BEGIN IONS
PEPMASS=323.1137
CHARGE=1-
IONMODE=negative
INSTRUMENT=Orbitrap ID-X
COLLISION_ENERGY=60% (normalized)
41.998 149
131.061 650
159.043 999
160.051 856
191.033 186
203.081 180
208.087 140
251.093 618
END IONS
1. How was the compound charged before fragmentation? [M-H]-
2. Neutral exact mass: 324.1222
3. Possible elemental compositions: C9H20N6O5S (-1.9 ppm), C15H18F2N4S (-3.2 ppm), C10H21N4O6P (+3.4 ppm), C17H16N4O3 (-3.9 ppm); 29 CHNOPSFCl formulas within 5 ppm
4. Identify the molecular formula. C17H16N4O3
5. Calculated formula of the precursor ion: C17H15N4O3-
6. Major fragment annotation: 251.093 C14H11N4O-; 208.087 C13H10N3-; 160.051 C8H6N3O-; 159.043 C8H5N3O-; 41.998 CNO-
7. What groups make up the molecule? amide; methoxy; benzene ring; pyridine; pyrimidine
8. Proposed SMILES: c1ccnc2nc(C)n(-c3ccc(NC(=O)COC)cc3)c(=O)c12
